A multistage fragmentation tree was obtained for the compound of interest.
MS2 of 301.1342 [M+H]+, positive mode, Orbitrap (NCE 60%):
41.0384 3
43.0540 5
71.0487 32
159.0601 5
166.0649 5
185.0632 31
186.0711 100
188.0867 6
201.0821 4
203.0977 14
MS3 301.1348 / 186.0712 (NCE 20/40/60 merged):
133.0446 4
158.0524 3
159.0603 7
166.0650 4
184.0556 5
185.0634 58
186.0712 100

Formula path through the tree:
C17H18FN2O2+, minus C5H9NO2 gives C12H9FN+
{"formula": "C17H17FN2O2", "name": "N-{[2-(4-FLUOROPHENYL)PYRIDIN-3-YL]METHYL}OXOLANE-2-CARBOXAMIDE", "smiles": "O=C(NCc1cccnc1-c1ccc(F)cc1)C1CCCO1"}
